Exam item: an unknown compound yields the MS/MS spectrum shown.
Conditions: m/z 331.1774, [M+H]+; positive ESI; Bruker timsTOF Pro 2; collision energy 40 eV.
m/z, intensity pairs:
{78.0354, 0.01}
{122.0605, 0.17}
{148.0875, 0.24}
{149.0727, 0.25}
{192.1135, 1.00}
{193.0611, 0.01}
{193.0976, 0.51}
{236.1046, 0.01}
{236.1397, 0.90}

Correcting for [M+H]+, the parent compound comes out at 331.1774 - 1.0073 = 330.1701 Da.
How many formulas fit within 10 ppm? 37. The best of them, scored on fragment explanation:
C14H23FN4O4 -0.6 ppm, 100%
C10H22N10OS +0.7 ppm, 100%
C17H22N4O3 +2.8 ppm, 100%
Fragment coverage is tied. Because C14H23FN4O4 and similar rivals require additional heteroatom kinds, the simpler C17H22N4O3 is chosen (+2.8 ppm; RDBE 9).
Breaking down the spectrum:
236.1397 C12H18N3O2+, loss of C5H5NO
193.0976 C10H13N2O2+, loss of C7H10N2O
192.1135 C10H14N3O+, loss of C7H9NO2
149.0727 C8H9N2O+, loss of C9H14N2O2
148.0875 C8H10N3+, loss of C9H13NO3
Q: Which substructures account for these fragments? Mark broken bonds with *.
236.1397 *CCNC(=O)c1nn(C)c2c1CC(C)OC2C
193.0976 *C(=O)c1nn(C)c2c1CC(C)OC2C
All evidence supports C17H22N4O3 with the connectivity CC1Cc2c(C(=O)NCCn3ccccc3=O)nn(C)c2C(C)O1.
